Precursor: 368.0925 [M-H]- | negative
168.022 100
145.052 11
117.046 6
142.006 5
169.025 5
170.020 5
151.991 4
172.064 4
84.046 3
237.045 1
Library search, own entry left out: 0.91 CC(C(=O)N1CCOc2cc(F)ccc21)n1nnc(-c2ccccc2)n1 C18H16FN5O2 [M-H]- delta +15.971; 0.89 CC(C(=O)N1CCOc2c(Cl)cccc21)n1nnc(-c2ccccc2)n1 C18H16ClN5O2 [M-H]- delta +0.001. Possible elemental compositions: C18H16ClN5O2 (+1.4 ppm), C18H15F4NO3 (+2.6 ppm), C16H20FN3O2S2 (+4.5 ppm), C13H21F6NS2 (-5.9 ppm), C18H21F2NOS2 (-9.4 ppm); 120 CHNOPSFCl formulas within 10 ppm. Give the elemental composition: C18H16ClN5O2. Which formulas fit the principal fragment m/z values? 168.022 C8H7ClNO-; 151.991 C7H3ClNO-; 145.052 C7H5N4-; 142.006 C6H5ClNO-; 84.046 C4H6NO-. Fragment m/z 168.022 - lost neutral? C10H8N4O. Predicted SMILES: c1ccccc1-c1nnn(C(C)C(=O)N2CCOc3ccc(Cl)cc32)n1. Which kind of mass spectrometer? Bruker timsTOF Pro 2. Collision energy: stepped 20/40/60 eV. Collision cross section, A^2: 183.6.
